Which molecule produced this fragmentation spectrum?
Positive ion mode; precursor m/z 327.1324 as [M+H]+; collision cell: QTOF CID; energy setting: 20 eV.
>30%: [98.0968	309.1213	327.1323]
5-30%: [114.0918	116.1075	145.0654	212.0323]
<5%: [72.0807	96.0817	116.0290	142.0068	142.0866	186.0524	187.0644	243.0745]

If [M+H]+ is correct, the neutral compound is 327.1324 - 1.0073 = 326.1251 Da.
The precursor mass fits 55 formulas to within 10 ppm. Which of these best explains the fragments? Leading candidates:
C7H19F4N6O2P +2.5 ppm, 95%
C16H17F3N2O2 +2.8 ppm, 99%
C14H14N8O2 +3.5 ppm, 99%
C14H22N4OS2 +5.0 ppm, 96%
C19H16F2N2O +6.3 ppm, 95%
Candidates C16H17F3N2O2 and C14H14N8O2 share identical fragment coverage; final call C16H17F3N2O2 (+2.8 ppm, RDBE 8).
Sub-formulas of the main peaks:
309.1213 C16H16F3N2O+, loss of water (H2O)
212.0323 C10H5F3NO+, loss of C6H13NO
142.0866 C7H12NO2+, loss of C9H6F3N
116.1075 C6H14NO+, loss of C10H4F3NO
114.0918 C6H12NO+, loss of C10H6F3NO
98.0968 C6H12N+, loss of C10H6F3NO2
Pieces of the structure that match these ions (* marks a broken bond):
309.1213 *C1CCCC1N(C)C(=O)c1cc2ccc(C(F)(F)F)cc2[nH]1
212.0323 *C(=O)c1cc2ccc(C(F)(F)F)cc2[nH]1
142.0866 *C(=O)N(C)C1CCCC1O
116.1075 *N(C)C1CCCC1O
Output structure CN(C(=O)c1cc2ccc(C(F)(F)F)cc2[nH]1)C1CCCC1O, formula C16H17F3N2O2.
